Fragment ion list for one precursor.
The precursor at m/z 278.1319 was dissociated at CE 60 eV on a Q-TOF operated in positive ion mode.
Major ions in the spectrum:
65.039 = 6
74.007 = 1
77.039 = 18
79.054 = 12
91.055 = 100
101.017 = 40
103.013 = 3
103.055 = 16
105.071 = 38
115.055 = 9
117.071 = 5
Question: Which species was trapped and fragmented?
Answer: [M+H]+
Question: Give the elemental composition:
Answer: C14H19N3OS
Question: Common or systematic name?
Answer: 3-{methyl[(5-methyl-1,3,4-thiadiazol-2-yl)methyl]amino}-3-phenylpropan-1-ol
Question: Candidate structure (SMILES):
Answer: Cc1nnc(CN(C)C(CCO)c2ccccc2)s1
